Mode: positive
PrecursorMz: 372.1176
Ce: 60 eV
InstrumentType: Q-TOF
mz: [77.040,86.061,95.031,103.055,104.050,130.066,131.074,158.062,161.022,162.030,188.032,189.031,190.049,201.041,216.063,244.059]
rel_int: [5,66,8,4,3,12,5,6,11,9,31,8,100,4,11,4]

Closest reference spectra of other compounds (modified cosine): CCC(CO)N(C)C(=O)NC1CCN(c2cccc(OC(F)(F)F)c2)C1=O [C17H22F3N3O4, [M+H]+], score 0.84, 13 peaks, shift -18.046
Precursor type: [M+H]+
Proposed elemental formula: C16H16F3N3O4
Deduce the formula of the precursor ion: C16H17F3N3O4+
Compound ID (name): 2-oxo-N-{2-oxo-1-[3-(trifluoromethoxy)phenyl]pyrrolidin-3-yl}pyrrolidine-1-carboxamide
Resolved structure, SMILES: N1(c2cccc(OC(F)(F)F)c2)CCC(NC(=O)N2CCCC2=O)C1=O
